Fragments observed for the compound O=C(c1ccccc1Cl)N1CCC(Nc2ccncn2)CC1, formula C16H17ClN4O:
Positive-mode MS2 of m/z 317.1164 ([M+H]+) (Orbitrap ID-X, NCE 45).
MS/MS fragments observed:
dominant | 96.055 [C4H6N3+] / 138.994 [C7H4ClO+]
intermediate | 222.068 [C12H13ClNO+] / 317.116 [C16H18ClN4O+]
minor | 108.055 [C5H6N3+] / 168.021 [C8H7ClNO+]
